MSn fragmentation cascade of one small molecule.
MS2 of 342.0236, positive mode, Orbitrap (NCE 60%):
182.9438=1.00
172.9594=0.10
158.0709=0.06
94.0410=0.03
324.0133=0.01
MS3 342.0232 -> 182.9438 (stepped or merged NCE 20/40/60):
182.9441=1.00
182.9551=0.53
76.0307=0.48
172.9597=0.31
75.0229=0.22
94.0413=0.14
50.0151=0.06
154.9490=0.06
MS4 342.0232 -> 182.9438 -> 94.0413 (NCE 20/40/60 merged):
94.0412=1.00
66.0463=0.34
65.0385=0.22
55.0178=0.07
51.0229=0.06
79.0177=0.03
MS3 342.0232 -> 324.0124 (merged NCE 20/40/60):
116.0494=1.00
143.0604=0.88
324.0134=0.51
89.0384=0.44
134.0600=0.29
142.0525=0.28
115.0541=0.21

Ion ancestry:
C16H13BrN3O+ -(C9H9N3)-> C7H4BrO+
C16H13BrN3O+ -(H2O)-> C16H11BrN3+
{"adduct": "[M+H]+", "formula": "C16H12BrN3O", "smiles": "O=C(Nc1ccc(-c2ccn[nH]2)cc1)c1ccc(Br)cc1"}
